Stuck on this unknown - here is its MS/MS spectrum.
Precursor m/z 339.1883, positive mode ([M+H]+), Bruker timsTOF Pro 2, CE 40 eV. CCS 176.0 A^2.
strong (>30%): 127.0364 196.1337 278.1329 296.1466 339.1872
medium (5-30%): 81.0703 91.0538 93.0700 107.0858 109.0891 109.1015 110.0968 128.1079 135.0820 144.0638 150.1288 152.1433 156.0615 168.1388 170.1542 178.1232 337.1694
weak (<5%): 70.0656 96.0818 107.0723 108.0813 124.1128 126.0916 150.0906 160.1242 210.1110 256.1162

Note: [M+H]+ assumed; M = 339.1883 - 1.0073 = 338.1810 Da.
Mass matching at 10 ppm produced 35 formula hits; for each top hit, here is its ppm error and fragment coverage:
C18H24F2N2O2 +1.3 ppm, 100%
C13H22N8O3 -1.4 ppm, 91%
C11H21F3N8O +5.9 ppm, 100%
Coverage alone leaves C18H24F2N2O2 and C11H21F3N8O tied. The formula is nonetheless C18H24F2N2O2 (+1.3 ppm, RDBE 7).
Annotated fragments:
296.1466 C16H20F2NO2+, loss of C2H5N
196.1337 C11H18NO2+, loss of C7H7F2N
170.1542 C10H20NO+, loss of C8H5F2NO
168.1388 C10H18NO+, loss of C8H7F2NO
152.1433 C10H18N+, loss of C8H7F2NO2
128.1079 C7H14NO+, loss of C11H11F2NO
127.0364 C7H5F2+, loss of C11H20N2O2
110.0968 C7H12N+, loss of C11H13F2NO2
91.0538 C7H7+, loss of C11H18F2N2O2; benzyl/tropylium
Possible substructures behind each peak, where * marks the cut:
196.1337 *C(=O)C1CCOC1C1CCN(C)CC1
170.1542 *C1CCOC1C1CCN(C)CC1
168.1388 *C1CCOC1C1CCN(C)CC1
128.1079 *OC(*)C1CCN(C)CC1
The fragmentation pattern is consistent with c1(F)ccc(F)cc1CNC(=O)C1CCOC1C1CCN(C)CC1, formula C18H24F2N2O2.
